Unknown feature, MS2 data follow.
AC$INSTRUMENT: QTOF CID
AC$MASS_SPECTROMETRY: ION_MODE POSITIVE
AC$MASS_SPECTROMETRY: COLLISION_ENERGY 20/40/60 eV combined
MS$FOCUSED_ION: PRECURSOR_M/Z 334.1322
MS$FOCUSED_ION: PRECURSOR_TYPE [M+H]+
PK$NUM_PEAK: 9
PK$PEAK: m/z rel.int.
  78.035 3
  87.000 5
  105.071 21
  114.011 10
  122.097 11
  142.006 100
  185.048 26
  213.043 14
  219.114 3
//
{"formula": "C17H20ClN3O2", "smiles": "CC(NC(=O)c1cc(Cl)cn1C)C(=O)NCCc1ccccc1"}
